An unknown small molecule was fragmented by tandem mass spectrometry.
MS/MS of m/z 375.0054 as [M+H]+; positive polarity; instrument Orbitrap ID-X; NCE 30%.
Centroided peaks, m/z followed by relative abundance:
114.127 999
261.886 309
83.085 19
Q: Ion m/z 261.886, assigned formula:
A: C7H6Br2N+
Q: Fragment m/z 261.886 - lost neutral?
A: C7H15N
Q: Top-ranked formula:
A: C14H20Br2N2
Q: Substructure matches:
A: tertiary amine; aniline nitrogen; benzene ring; aryl bromide
Q: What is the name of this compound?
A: bromhexine
Q: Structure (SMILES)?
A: CN(Cc1cc(Br)cc(Br)c1N)C1CCCCC1
